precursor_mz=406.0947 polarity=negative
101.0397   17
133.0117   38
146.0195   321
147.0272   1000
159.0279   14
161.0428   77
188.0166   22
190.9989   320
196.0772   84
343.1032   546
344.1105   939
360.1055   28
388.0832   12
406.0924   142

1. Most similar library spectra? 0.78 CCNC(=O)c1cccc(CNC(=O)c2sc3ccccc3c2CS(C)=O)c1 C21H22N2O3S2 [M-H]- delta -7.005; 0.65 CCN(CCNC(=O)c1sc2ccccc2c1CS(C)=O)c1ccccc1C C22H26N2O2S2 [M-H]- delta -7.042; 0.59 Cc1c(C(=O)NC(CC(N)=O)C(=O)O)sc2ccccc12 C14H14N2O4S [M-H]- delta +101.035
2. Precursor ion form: [M-H]-
3. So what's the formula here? C23H21NO2S2
4. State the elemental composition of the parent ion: C23H20NO2S2-
5. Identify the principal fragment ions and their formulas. 344.1105 C22H18NOS-, 343.1032 C22H17NOS-, 147.0272 C9H7S-
6. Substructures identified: amide, benzene ring, thiophene
7. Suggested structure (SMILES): CC(NC(=O)c1sc2ccccc2c1CS(C)=O)c1ccc2ccccc2c1
8. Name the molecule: 3-(methanesulfinylmethyl)-N-[1-(naphthalen-2-yl)ethyl]-1-benzothiophene-2-carboxamide
9. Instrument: Bruker timsTOF Pro 2
10. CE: stepped 20/40/60 eV
11. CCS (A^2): 213.0
